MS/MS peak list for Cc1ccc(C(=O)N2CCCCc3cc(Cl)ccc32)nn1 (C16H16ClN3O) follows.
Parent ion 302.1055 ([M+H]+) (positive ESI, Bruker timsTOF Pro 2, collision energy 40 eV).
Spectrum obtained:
30-100%: 65.039,93.045 [C5H5N2+],121.040 [C6H5N2O+],181.066 | 5-30%: 166.006 [C8H5ClNO+],166.043 [C9H9ClN+],180.057 [C10H11ClN+]
Collision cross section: 168.7
